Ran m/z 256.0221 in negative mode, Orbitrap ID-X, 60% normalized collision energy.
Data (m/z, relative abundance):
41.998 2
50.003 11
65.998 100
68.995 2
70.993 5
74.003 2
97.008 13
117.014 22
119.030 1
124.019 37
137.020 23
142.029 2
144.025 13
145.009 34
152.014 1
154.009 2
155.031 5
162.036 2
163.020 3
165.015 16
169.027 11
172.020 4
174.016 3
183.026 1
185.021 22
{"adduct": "[M-H]-", "formula": "C11H6F3NO3", "smiles": "O=C(O)c1cnoc1-c1ccccc1C(F)(F)F", "name": "5-[2-(trifluoromethyl)phenyl]-1,2-oxazole-4-carboxylic acid"}
